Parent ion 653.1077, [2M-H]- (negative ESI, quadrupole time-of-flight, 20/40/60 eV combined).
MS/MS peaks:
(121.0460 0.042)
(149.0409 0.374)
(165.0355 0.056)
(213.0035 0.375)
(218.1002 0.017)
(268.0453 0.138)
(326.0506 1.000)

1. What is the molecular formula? C14H14FNO5S
2. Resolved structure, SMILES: C=CCN(CC(=O)O)S(=O)(=O)c1oc2ccc(F)cc2c1C
